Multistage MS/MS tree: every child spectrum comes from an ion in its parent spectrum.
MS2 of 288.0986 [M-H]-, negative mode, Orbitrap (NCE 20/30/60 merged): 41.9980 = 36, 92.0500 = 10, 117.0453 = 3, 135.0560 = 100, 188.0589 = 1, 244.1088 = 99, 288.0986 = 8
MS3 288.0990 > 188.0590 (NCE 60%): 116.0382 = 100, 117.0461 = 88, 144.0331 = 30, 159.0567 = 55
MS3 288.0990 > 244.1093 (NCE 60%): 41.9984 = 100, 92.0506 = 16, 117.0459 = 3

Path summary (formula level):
C14H14N3O4- -(CO2)-> C13H14N3O2-
- Give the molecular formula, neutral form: C14H15N3O4
- Inferred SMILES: Cc1nc(C(=O)NCc2c(C)noc2C)ccc1C(=O)O
